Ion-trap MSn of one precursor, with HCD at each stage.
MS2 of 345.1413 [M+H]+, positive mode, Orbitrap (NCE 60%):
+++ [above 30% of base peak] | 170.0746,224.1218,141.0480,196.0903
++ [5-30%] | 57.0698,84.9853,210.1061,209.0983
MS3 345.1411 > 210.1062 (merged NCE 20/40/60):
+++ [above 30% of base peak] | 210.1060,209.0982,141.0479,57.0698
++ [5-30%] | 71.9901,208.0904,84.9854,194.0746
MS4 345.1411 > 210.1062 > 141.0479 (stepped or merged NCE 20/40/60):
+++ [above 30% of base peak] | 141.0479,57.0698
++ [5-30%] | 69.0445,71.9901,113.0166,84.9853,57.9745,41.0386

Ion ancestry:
C14H25N4O2S2+ -(C4H9NO2S)-> C10H16N3S+ -(C4H7N)-> C6H9N2S+
Q: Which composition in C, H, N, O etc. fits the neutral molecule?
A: C14H24N4O2S2
Q: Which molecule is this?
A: N-[1-(5-tert-butyl-1,3,4-thiadiazol-2-yl)piperidin-3-yl]cyclopropanesulfonamide
Q: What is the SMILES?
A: CC(C)(C)c1nnc(N2CCCC(NS(=O)(=O)C3CC3)C2)s1
